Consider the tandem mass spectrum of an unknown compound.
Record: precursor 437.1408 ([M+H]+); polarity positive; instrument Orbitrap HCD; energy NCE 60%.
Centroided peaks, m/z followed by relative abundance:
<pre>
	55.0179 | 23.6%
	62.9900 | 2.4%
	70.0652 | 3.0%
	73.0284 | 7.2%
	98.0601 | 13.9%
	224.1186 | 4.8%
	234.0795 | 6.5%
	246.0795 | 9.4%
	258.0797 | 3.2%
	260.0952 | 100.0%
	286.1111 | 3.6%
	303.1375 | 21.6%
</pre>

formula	C20H25ClN4O3S
smiles	Cc1cnc(-c2cc(N3CCN(C(=O)CCS(C)(=O)=O)CC3)ncc2Cl)c(C)c1
